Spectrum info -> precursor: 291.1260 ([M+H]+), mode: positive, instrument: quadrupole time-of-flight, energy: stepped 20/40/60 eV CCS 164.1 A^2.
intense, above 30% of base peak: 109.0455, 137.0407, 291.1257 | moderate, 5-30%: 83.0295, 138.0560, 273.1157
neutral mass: 290.1179
formula: C14H15FN4O2
fragments: 273.1157 C14H14FN4O+, 137.0407 C8H6FO+, 109.0455 C7H6F+
diagnostic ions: 109.0455 = fluorobenzyl
rdbe: 9
smiles: Cc1cccc(C(=O)NC2CCOC2c2ncn[nH]2)c1F
name: 2-fluoro-3-methyl-N-[(2R,3S)-2-(1H-1,2,4-triazol-5-yl)oxolan-3-yl]benzamide
